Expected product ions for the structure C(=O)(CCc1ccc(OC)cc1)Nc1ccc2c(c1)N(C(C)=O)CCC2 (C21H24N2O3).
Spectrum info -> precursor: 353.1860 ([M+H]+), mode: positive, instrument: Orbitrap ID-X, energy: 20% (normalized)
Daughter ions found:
ions = [
    (121.0647, 11, "C8H9O+"),
    (149.1072, 4, "C9H13N2+"),
    (191.1177, 100, "C11H15N2O+"),
    (311.1751, 61, "C19H23N2O2+"),
    (335.1752, 3, "C21H23N2O2+"),
    (353.1852, 89, "C21H25N2O3+")
]
